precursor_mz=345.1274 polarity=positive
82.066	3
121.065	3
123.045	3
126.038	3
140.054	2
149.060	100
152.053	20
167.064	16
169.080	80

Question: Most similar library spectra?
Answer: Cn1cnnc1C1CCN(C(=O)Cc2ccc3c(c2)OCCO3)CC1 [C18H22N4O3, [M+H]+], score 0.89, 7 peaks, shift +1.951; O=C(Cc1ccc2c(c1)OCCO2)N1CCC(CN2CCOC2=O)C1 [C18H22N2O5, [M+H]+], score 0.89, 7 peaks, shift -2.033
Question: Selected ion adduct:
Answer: [M+H]+
Question: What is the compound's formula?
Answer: C18H20N2O3S
Question: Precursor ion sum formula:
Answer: C18H21N2O3S+
Question: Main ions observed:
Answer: 169.080 C8H13N2S+; 152.053 C8H10NS+; 149.060 C9H9O2+
Question: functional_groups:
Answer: amide, benzene ring, piperidine, thiazole
Question: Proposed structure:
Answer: O=C(Cc1ccc2c(c1)OCCO2)N1CCC(c2nccs2)CC1
Question: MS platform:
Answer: Bruker timsTOF Pro 2
Question: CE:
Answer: 40 eV
Question: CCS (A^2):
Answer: 183.1
